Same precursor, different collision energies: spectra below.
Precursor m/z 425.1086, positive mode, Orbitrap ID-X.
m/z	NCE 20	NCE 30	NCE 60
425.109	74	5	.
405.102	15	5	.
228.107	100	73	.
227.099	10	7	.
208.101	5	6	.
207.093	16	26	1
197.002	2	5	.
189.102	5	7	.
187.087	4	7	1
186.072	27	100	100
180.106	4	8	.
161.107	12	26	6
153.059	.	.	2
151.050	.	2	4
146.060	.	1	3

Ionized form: [M+H]+. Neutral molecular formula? C18H18F2N4O4S. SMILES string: O=c1[nH]c2ccc(S(=O)(=O)N3CCN(c4ccccc4OC(F)F)CC3)cc2[nH]1.
